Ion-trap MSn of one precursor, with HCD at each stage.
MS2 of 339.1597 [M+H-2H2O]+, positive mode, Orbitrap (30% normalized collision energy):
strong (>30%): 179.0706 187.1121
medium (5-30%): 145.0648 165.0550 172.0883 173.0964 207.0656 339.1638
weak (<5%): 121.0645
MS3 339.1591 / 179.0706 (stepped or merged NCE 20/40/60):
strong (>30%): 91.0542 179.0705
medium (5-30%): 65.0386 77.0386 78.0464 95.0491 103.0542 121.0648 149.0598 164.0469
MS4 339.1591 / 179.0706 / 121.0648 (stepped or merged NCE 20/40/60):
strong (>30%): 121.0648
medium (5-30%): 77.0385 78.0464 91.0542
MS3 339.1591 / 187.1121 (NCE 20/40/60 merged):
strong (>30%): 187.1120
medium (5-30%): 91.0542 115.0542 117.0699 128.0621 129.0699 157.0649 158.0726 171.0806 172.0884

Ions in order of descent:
C21H23O4+, minus C11H12O gives C10H11O3+, minus C2H2O2 gives C8H9O+
C21H23O4+, minus C8H8O3 gives C13H15O+
Which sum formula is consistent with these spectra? C21H26O6. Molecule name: 1-[4-[2-(7-methoxy-1,3-benzodioxol-5-yl)ethyl]phenoxy]-3-methylbutane-2,3-diol. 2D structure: COc1cc(CCc2ccc(OCC(O)C(C)(C)O)cc2)cc2c1OCO2.
